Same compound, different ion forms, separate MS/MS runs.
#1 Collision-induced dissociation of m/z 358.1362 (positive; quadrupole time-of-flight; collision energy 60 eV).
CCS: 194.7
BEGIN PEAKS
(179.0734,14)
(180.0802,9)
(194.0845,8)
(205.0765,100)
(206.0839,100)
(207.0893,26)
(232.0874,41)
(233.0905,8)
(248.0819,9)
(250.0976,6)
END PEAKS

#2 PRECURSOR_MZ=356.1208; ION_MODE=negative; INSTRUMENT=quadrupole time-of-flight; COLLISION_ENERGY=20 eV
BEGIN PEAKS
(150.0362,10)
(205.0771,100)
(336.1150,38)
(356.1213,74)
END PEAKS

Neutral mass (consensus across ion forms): 357.1289 from 358.1362 as [M+H]+; 357.1281 from 356.1208 as [M-H]-
1. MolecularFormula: C22H16FN3O
2. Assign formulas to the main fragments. from the [M-H]- precursor, 336.1150 C22H14N3O-; 205.0771 C14H9N2-; 150.0362 C8H5FNO-
3. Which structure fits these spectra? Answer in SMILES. O=C(NCc1ccccc1F)c1cc(-c2ccncc2)nc2ccccc12
